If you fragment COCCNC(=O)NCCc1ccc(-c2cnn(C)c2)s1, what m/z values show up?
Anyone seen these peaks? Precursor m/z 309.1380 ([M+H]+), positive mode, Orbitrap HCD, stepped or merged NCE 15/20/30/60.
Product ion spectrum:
42.034 <3>, 44.049 <58>, 76.076 <100>, 117.057 <3>, 123.026 <3>, 131.073 <4>, 149.029 <4>, 150.037 <7>, 158.084 <4>, 164.053 <6>, 178.056 <5>, 191.064 <45>, 208.091 <12>, 234.070 <65>, 277.112 <4>, 309.138 <14>
